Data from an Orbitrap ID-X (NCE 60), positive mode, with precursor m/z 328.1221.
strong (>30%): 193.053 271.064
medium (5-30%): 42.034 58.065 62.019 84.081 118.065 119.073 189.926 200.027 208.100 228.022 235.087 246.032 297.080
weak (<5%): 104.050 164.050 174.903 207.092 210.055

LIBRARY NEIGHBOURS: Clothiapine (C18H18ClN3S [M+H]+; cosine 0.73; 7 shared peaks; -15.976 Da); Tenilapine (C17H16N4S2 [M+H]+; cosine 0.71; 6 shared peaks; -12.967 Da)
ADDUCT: [M+H]+
CANDIDATE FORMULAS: C16H17N5OS (-1.7 ppm), C11H17F4N5S (+2.3 ppm), C17H23Cl2NO (-2.6 ppm), C18H18ClN3O (+3.0 ppm), C13H23F2NO2S2 (+3.0 ppm); 22 CHNOPSFCl formulas within 5 ppm
FORMULA: C18H18ClN3O
PRECURSOR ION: C18H19ClN3O+
FRAGMENTS: 297.080 C17H14ClN2O+, 271.064 C15H12ClN2O+, 228.022 C13H7ClNO+, 200.027 C12H7ClN+, 193.053 C10H10ClN2+, 84.081 C5H10N+, 58.065 C3H8N+, 42.034 C2H4N+
NEUTRAL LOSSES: CH5N (methylamine) to 297.080
GROUPS: tertiary amine, benzene ring, piperazine, aryl chloride
NAME: loxapine
SMILES: CN1CCN(C2=Nc3ccccc3Oc3ccc(Cl)cc32)CC1
